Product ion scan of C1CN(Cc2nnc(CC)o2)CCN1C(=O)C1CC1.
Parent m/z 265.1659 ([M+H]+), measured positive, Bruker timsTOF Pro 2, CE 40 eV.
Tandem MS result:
1) 99.093 | 100
2) 167.118 | 41
3) 69.034 | 19
4) 112.077 | 15
5) 138.092 | 10
6) 70.065 | 6
7) 82.065 | 4
8) 84.068 | 2
